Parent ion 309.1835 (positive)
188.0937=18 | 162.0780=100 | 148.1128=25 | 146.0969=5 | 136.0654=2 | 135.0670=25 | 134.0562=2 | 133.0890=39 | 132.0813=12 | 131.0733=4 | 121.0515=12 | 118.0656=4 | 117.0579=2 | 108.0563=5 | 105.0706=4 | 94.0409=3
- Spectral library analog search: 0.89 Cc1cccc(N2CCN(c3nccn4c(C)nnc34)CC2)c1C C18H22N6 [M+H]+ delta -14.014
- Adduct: [M+H]+
- What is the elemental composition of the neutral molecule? C17H20N6
- What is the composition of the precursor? C17H21N6+
- What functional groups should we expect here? aniline nitrogen, benzene ring, piperazine
- What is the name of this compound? 1-(2,3-dimethylphenyl)-4-{[1,2,4]triazolo[4,3-a]pyrazin-8-yl}piperazine
- SMILES: Cc1cccc(N2CCN(c3nccn4cnnc34)CC2)c1C
- Instrument: Bruker timsTOF Pro 2
- CE: 40 eV
